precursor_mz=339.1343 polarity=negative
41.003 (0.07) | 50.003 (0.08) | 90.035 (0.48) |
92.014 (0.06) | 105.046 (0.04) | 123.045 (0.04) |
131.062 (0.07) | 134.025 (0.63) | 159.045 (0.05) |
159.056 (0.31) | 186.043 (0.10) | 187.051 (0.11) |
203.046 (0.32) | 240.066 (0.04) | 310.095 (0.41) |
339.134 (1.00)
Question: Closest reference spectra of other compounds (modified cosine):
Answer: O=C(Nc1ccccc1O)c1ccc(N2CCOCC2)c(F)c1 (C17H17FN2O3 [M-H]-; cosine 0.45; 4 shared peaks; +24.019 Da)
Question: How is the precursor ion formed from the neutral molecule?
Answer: [M-H]-
Question: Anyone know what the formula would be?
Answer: C19H20N2O4
Question: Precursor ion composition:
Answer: C19H19N2O4-
Question: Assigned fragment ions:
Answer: 310.095 C17H14N2O4-, 203.046 C10H7N2O3-, 187.051 C10H7N2O2-, 186.043 C10H6N2O2-, 159.056 C9H7N2O-, 123.045 C7H7O2-
Question: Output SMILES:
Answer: CCOc1ccc(-c2n[nH]c(C)c2Oc2cccc(OC)c2)c(O)c1
Question: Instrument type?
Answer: Orbitrap ID-X, MSn scans merged into one pseudo-MS2
Question: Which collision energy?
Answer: stepped or merged NCE 20/40/45/60
